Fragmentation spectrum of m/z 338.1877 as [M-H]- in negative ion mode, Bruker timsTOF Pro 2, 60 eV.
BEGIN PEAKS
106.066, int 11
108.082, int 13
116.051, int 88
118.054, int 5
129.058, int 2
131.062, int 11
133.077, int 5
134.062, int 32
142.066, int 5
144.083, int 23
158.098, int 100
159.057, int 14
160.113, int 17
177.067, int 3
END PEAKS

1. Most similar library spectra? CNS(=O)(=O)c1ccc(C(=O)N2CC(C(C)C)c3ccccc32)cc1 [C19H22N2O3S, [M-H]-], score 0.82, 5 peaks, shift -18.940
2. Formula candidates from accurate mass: C11H27FN7O2P (+0.6 ppm), C20H25N3O2 (+0.9 ppm), C16H31ClFNO3 (-7.9 ppm), C16H21N9 (+8.8 ppm), C17H29N3O2S (-9.1 ppm); 29 CHNOPSFCl formulas within 10 ppm
3. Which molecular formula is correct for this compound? C20H25N3O2
4. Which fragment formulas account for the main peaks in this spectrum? 160.113 C11H14N-, 159.057 C9H7N2O-, 158.098 C11H12N-, 144.083 C10H10N-, 134.062 C8H8NO-, 116.051 C8H6N-, 108.082 C7H10N-, 106.066 C7H8N-
5. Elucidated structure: CCc1c(C(=O)N2CC(C(C)C)c3ccccc32)[nH]c(C)c1C(N)=O
6. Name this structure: 4-ethyl-2-methyl-5-[3-(propan-2-yl)-2,3-dihydro-1H-indole-1-carbonyl]-1H-pyrrole-3-carboxamide
